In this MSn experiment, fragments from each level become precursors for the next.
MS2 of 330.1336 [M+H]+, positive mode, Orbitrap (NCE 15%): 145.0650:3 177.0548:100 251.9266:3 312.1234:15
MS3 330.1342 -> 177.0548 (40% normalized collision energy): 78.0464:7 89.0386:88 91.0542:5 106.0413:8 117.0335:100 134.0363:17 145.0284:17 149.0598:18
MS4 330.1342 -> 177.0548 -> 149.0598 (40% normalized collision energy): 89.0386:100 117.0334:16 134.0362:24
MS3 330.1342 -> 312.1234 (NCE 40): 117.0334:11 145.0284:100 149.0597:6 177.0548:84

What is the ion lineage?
C18H20NO5+ -(C8H11NO2)-> C10H9O3+ -(CO)-> C9H9O2+
C18H20NO5+ -(H2O)-> C18H18NO4+
Q: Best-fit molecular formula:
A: C18H19NO5
Q: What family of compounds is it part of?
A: Cinnamic acids and derivatives / Hydroxycinnamic acids and derivatives
Q: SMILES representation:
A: c1(C=CC(=O)NCC(O)c2ccc(O)cc2)ccc(O)c(OC)c1
Q: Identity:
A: N-Feruloyloctopamine
